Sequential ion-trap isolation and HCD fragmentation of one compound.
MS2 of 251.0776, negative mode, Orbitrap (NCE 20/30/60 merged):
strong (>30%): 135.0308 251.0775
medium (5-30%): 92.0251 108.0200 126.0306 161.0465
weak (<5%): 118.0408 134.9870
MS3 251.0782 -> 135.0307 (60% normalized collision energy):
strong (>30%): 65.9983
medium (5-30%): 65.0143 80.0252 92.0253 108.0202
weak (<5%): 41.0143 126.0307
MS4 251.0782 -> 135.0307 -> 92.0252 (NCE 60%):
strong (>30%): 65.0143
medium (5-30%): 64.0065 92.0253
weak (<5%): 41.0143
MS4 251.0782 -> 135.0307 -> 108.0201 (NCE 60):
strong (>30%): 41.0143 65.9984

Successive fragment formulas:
C10H11N4O4- -(C5H8O3)-> C5H3N4O- -(CHNO)-> C4H2N3-
C10H11N4O4- -(C5H8O3)-> C5H3N4O- -(CHN)-> C4H2N3O-
Question: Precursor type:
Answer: [M-H]-
Question: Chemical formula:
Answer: C10H12N4O4
Question: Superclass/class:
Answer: Nucleosides, nucleotides, and analogues > Purine nucleosides > Purine 2-deoxyribonucleosides
Question: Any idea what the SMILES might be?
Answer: O=c1nc[nH]c2c1ncn2C1CC(O)C(CO)O1
Question: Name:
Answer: 2'-Deoxyinosine
